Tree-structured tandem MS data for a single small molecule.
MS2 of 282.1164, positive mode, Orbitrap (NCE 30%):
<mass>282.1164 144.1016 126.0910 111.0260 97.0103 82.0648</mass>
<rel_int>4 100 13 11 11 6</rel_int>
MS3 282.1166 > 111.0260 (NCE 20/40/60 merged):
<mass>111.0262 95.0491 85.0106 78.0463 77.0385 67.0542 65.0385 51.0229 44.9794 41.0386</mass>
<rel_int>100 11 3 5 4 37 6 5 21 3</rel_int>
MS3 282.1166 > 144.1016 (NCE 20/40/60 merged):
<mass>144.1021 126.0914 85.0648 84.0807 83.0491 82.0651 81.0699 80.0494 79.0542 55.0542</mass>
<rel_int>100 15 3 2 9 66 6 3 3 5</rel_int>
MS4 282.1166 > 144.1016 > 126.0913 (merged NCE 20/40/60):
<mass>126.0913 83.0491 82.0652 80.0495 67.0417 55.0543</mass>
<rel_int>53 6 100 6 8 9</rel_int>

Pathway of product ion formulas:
C14H20NO3S+ -(C8H13NO3)-> C6H7S+
C14H20NO3S+ -(C7H6OS)-> C7H14NO2+ -(H2O)-> C7H12NO+
Which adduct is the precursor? [M+H]+
Which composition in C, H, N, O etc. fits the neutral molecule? C14H19NO3S
Inferred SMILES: O=C(CCc1ccsc1)N1CCC(CC(=O)O)CC1
